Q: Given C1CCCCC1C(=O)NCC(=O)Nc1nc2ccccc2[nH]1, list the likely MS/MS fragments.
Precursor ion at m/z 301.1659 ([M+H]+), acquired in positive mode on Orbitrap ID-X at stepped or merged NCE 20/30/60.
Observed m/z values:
* peak(55.0539, 7) [C4H7+]
* peak(83.0851, 13) [C6H11+]
* peak(134.0708, 100) [C7H8N3+]
* peak(146.0709, 6) [C8H8N3+]
* peak(191.0925, 4) [C9H11N4O+]
* peak(283.1557, 3) [C16H19N4O+]
* peak(301.1662, 17) [C16H21N4O2+]
